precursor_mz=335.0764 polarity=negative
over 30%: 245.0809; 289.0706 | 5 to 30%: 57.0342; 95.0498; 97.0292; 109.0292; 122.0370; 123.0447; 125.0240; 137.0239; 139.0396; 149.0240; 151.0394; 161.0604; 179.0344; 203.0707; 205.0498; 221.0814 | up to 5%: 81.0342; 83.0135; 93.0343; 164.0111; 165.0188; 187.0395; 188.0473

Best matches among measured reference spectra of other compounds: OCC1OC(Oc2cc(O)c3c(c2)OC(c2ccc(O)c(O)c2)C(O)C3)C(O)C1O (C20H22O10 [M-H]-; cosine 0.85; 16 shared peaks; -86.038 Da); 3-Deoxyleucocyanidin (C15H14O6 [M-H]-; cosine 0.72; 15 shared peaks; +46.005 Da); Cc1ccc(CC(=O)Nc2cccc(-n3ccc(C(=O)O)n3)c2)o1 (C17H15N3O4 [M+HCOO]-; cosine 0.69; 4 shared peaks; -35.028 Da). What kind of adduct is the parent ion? [M+HCOO]-. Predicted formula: C15H14O6. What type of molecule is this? Flavans. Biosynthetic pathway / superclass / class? Shikimates and Phenylpropanoids / Flavonoids. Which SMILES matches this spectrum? Oc1cc(O)c2c(c1)OC(c1ccc(O)c(O)c1)C(O)C2. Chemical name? (+)-catechin. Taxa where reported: Camellia sinensis, Vitis vinifera and others. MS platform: Orbitrap ID-X, MSn scans merged into one pseudo-MS2. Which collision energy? stepped or merged NCE 15/20/40/60.
